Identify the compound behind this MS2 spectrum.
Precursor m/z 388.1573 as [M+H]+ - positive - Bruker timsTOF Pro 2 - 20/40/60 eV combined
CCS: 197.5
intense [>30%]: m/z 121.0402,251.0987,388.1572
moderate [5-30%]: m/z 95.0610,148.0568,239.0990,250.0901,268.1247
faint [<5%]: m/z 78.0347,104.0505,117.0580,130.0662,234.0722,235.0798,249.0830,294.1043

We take [M+H]+, so the intact neutral weighs 388.1573 - 1.0073 = 387.1500 Da.
Of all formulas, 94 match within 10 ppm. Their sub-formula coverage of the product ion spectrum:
C14H20ClF2N9 +0.5 ppm, 100%
C22H18FN5O +1.3 ppm, 100%
C19H19F2N5O2 -1.7 ppm, 100%
No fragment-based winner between C22H18FN5O and C14H20ClF2N9; C22H18FN5O is assigned (+1.3 ppm, RDBE 16).
Taking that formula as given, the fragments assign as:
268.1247 C16H15FN3+, loss of C6H4N2O
251.0987 C16H12FN2+, loss of C6H7N3O
250.0901 C16H11FN2+, loss of C6H8N3O
239.0990 C15H12FN2+, loss of C7H7N3O
121.0402 C6H5N2O+, loss of C16H14FN3
Annotated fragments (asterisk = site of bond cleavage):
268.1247 *NCc1cn(-c2ccccc2)nc1-c1ccc(F)cc1
251.0987 *Cc1cn(-c2ccccc2)nc1-c1ccc(F)cc1
250.0901 *Cc1cn(-c2ccccc2)nc1-c1ccc(F)cc1
239.0990 *c1cn(-c2ccccc2)nc1-c1ccc(F)cc1
In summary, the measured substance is O=C(NCc1cn(-c2ccccc2)nc1-c1ccc(F)cc1)Nc1cccnc1, of composition C22H18FN5O.
